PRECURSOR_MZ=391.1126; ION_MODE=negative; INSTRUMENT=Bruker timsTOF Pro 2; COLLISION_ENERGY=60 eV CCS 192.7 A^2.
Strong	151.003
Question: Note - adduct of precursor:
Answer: [M+HCOO]-
Question: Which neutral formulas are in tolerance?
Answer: C18H19FN2O2S (-2.1 ppm), C11H19N6O5P (-3.1 ppm), C9H18F3N6O3P (+4.0 ppm); 88 CHNOPSFCl formulas within 10 ppm
Question: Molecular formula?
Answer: C18H19FN2O2S
Question: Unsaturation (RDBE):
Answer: 10
Question: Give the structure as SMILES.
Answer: O=C(NCc1cc2cc(F)ccc2s1)N1CC2CC3CC2C1C3O
